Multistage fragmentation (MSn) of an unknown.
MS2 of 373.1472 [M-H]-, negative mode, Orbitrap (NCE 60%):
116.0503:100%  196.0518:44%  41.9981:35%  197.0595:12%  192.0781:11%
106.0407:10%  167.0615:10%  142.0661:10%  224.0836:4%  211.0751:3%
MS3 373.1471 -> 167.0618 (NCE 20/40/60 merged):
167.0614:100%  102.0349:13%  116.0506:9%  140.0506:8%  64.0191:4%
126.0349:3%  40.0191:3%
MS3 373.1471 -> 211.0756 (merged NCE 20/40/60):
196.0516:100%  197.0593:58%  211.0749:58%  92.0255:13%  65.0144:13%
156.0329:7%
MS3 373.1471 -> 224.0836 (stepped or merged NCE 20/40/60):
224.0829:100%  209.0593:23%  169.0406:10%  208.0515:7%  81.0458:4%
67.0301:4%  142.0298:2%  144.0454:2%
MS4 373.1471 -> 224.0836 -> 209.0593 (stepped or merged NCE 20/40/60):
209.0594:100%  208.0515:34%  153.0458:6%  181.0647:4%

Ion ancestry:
C22H18FN4O- -(C11H11FN2O)-> C11H7N2-
C22H18FN4O- -(C10H9FN)-> C12H9N3O-
C22H18FN4O- -(C9H8FN)-> C13H10N3O- -(CH3)-> C12H7N3O-
Empirical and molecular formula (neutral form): C22H19FN4O
Proposed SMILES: Cn1ccnc1C(NC(=O)C1CC1c1ccc(C#N)cc1)c1ccccc1F
